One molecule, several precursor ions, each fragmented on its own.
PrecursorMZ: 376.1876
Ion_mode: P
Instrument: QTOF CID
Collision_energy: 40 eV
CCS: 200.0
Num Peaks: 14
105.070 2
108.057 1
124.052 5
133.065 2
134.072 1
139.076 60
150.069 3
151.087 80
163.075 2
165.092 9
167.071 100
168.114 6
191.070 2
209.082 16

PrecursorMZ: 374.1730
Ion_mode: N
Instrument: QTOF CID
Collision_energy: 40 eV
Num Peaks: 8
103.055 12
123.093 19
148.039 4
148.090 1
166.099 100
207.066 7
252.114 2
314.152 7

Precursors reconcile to 375.1803 from 376.1876 as [M+H]+; 375.1803 from 374.1730 as [M-H]-.
What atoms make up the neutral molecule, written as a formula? C19H25N3O5
Product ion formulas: from the [M+H]+ precursor, 209.082 C11H13O4+, 167.071 C9H11O3+, 165.092 C10H13O2+, 151.087 C8H11N2O+, 139.076 C8H11O2+
Candidate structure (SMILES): COc1ccc(C(CC(=O)O)NC(=O)c2cc(C(C)(C)C)n[nH]2)cc1OC
